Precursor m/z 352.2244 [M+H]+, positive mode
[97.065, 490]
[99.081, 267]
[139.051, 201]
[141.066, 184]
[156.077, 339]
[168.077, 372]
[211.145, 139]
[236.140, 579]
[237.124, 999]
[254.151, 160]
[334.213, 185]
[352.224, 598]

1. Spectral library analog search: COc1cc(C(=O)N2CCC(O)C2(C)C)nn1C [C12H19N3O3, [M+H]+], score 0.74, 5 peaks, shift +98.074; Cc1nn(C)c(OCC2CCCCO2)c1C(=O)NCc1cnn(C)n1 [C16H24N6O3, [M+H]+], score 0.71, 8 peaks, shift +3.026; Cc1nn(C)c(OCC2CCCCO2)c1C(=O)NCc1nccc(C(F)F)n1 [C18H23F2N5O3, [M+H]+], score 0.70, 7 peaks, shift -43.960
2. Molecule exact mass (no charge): 351.2158
3. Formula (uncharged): C18H29N3O4
4. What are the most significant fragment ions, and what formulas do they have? 237.124 C12H17N2O3+, 236.140 C12H18N3O2+, 168.077 C7H10N3O2+, 156.077 C6H10N3O2+, 97.065 C6H9O+
5. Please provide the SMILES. Cc1nn(C)c(OCC2CCCCO2)c1C(=O)NCCC1(O)CCC1
6. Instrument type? Bruker timsTOF Pro 2
7. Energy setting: 20 eV
